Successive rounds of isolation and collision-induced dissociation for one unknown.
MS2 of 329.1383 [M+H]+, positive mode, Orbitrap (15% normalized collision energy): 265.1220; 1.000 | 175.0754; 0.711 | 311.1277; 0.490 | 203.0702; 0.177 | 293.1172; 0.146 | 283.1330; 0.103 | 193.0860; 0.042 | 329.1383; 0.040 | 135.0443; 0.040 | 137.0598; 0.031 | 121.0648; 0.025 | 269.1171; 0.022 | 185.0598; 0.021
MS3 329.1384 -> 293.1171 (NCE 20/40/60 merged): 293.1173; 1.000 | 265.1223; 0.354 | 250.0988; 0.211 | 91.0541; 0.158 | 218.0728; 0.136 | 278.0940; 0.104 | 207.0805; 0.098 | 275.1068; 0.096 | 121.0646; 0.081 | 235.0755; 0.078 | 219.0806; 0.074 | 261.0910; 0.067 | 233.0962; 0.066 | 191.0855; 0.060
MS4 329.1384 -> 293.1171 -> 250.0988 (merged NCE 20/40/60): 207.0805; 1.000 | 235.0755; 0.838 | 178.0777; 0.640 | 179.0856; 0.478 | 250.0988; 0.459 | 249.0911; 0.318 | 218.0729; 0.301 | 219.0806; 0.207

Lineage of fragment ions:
C19H21O5+ -(H4O2)-> C19H17O3+ -(C2H3O)-> C17H14O2+
1. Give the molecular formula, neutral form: C19H20O5
2. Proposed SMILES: COc1ccccc1C(=O)C(CCC(=O)O)c1ccccc1OC
3. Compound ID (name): 4,5-bis(2-methoxyphenyl)-5-oxopentanoic acid
